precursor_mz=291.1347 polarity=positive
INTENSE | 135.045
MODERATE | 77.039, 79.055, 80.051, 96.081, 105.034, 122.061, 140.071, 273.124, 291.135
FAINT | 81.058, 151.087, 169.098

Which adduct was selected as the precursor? [M+H]+. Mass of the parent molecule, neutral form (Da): 290.1267. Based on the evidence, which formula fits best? C15H18N2O4. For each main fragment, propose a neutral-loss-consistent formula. 273.124 C15H17N2O3+, 135.045 C8H7O2+, 77.039 C6H5+. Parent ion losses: H2O (water) to 273.124. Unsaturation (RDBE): 8. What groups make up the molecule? alcohol, urea, benzene ring. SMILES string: O=C(NCc1cccc2c1OCO2)N1CC(O)(C2CC2)C1. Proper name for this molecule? N-[(1,3-dioxaindan-4-yl)methyl]-3-cyclopropyl-3-hydroxyazetidine-1-carboxamide. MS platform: Bruker timsTOF Pro 2. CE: 20/40/60 eV combined. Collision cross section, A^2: 167.9.
